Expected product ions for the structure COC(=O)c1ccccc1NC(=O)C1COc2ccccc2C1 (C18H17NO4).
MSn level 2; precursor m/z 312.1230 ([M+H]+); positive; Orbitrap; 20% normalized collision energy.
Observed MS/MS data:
120.0442:0.09 [C7H6NO+] 133.0646:0.35 [C9H9O+] 152.0704:0.18 [C8H10NO2+] 174.0551:0.06 [C10H8NO2+] 179.0702:0.07 280.0966:1.00 [C17H14NO3+].
